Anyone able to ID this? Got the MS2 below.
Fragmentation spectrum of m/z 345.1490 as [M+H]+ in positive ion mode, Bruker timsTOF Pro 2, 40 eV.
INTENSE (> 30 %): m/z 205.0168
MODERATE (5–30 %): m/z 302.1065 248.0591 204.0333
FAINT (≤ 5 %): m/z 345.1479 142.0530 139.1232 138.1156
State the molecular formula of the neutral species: C18H21ClN4O
Which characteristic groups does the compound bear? amide; tertiary amine; benzene ring; piperidine; piperazine; pyrazole; aryl chloride
Translate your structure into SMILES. O=C(c1ccn(-c2cccc(Cl)c2)n1)N1CCN2CCCCC2C1
